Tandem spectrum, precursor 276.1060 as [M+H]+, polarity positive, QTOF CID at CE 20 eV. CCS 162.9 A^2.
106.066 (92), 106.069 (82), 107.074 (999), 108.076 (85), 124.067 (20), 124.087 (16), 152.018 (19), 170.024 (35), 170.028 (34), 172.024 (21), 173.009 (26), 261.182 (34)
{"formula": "C15H17NO2S", "fragments": "170.028 C7H8NO2S+; 107.074 C7H9N+; 106.066 C7H8N+", "groups": "aniline nitrogen; sulfonamide; benzene ring", "smiles": "c1cc(S(=O)(=O)N(C)c2ccccc2)ccc1CC"}
